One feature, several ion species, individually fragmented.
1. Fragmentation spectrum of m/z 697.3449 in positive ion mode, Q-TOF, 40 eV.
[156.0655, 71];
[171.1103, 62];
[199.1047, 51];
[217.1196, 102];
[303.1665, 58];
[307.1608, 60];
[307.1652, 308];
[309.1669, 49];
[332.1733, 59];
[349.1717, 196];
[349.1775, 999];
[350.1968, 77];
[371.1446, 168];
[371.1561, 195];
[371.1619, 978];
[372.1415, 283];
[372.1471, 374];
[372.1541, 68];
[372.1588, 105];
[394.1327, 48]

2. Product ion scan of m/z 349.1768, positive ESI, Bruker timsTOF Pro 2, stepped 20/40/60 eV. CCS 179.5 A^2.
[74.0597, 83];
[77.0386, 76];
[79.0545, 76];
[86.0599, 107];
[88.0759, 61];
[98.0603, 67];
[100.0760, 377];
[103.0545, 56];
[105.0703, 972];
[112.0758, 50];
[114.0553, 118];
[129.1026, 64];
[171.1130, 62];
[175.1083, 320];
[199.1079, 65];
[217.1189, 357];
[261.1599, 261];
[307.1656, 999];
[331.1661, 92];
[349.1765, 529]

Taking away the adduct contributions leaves 348.1688 from 697.3449 as [2M+H]+; 348.1695 from 349.1768 as [M+H]+.
formula	C18H24N2O5
fragments	from the [M+H]+ precursor, 307.1656 C16H23N2O4+, 217.1189 C9H17N2O4+, 175.1083 C7H15N2O3+, 105.0703 C8H9+, 100.0760 C5H10NO+
smiles	CC(=O)N(CC(=O)O)CC1CN(C(=O)Cc2ccccc2C)CCO1
